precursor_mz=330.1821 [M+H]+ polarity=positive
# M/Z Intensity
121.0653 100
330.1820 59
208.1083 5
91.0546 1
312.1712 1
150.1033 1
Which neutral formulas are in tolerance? C18H23N3O3 (+2.7 ppm), C12H25F2N3O5 (-4.3 ppm), C10H27N5O5S (+4.7 ppm); 35 CHNOPSFCl formulas within 10 ppm. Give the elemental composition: C18H23N3O3. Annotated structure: COc1cccc(COCC(=O)N2CCCC(c3ccn[nH]3)C2)c1. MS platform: Bruker timsTOF Pro 2. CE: 20 eV. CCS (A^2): 169.4.
